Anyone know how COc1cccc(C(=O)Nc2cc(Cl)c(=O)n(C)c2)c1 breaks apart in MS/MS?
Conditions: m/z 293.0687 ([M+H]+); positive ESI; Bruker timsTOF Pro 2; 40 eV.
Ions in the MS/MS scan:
293.0697:22 262.0275:11 219.0088:7 185.0118:46 163.0214:25 160.0169:35 159.0314:12 158.0248:16 135.0446:100 131.0133:8 121.0288:90 107.0496:69 93.0339:13 92.0256:10 77.0389:29
CCS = 169.1
